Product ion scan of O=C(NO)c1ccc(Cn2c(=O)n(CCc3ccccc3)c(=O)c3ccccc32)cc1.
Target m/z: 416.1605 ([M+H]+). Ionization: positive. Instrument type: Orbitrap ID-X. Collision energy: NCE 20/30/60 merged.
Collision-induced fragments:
mz=95.049; height=15
mz=104.049; height=17
mz=105.070; height=36
mz=118.041; height=30
mz=119.086; height=36
mz=120.089; height=21
mz=132.044; height=45
mz=150.055; height=100
